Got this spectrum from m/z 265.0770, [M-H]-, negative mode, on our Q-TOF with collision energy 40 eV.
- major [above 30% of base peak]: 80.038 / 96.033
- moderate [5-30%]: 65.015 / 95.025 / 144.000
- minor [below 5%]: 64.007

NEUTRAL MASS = 266.0837
FORMULA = C11H14N4O2S
RDBE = 7
SMILES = Cc1cccc(N(C)S(=O)(=O)c2cnc(C)[nH]2)n1
